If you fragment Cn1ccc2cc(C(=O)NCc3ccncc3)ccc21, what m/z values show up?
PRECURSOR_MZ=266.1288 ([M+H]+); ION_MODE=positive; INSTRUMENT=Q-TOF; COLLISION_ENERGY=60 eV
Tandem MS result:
[
- 158.0615 Th, 100
- 130.0655 Th, 999
- 128.0499 Th, 193
- 117.0579 Th, 30
- 107.0613 Th, 34
- 103.0547 Th, 714
- 102.0466 Th, 79
- 101.0392 Th, 25
- 93.0580 Th, 24
- 80.0500 Th, 69
- 77.0392 Th, 522
]
CCS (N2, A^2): 171.6
